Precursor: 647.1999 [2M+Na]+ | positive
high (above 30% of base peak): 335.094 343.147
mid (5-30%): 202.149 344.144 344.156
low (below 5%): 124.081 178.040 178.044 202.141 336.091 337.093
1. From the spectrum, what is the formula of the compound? C16H16N4OS
2. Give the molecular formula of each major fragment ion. 335.094 C16H16N4NaOS+
3. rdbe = 11
4. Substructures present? amide; benzene ring; pyrazole; thiazole
5. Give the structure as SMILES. CN(Cc1nc(-c2cnn(C)c2)cs1)C(=O)c1ccccc1
6. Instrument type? Bruker timsTOF Pro 2
7. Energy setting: 40 eV
8. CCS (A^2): 239.8
